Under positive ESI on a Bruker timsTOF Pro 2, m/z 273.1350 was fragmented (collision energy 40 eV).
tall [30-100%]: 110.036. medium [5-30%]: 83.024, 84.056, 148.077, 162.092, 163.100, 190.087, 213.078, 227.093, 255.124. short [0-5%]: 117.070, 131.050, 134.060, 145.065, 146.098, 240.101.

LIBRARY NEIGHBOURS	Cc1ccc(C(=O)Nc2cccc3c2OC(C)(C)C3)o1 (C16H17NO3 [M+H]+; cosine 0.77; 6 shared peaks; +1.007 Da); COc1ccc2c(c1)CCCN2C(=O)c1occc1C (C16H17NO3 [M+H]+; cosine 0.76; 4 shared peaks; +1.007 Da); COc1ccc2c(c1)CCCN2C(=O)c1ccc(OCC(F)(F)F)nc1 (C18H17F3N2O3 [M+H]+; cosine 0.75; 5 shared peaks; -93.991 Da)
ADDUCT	[M+H]+
NEUTRAL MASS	272.1273
CANDIDATE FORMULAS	C14H16N4O2 (+1.5 ppm), C9H19F3N4S (-1.9 ppm), C10H21FO7 (+2.2 ppm), C11H17FN4O3 (-2.7 ppm), C7H21FN6S2 (+8.9 ppm); 20 CHNOPSFCl formulas within 10 ppm
FORMULA	C14H16N4O2
PRECURSOR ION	C14H17N4O2+
FRAGMENTS	163.100 C8H11N4+, 148.077 C9H10NO+, 110.036 C4H4N3O+
SMILES	c1ccc(O)c2c1C(C)CCN2C(=O)c1ncn(C)n1
